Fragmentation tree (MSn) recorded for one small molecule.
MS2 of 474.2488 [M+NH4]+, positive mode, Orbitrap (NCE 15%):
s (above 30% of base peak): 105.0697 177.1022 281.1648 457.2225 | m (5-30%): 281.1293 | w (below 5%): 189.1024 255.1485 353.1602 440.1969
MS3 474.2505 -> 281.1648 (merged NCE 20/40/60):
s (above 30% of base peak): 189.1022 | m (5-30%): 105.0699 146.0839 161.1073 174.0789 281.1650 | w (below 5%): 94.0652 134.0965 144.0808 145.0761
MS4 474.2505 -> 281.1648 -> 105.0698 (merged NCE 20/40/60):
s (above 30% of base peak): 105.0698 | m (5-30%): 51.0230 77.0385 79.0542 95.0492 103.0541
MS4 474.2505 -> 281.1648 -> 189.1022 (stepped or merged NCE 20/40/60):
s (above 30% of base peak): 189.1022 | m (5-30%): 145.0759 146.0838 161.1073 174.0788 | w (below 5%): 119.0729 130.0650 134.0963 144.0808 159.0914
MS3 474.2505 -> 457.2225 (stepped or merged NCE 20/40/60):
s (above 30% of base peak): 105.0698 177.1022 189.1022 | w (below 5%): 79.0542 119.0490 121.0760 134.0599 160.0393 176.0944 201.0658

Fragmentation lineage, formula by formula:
C27H32N5O3+ -(H3N)-> C27H29N4O3+
Which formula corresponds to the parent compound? C27H28N4O3
Which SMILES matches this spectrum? Cc1ccc(CNC(=O)c2cccc(CNC(=O)Nc3ccc4c(c3)CCC(=O)N4C)c2)cc1
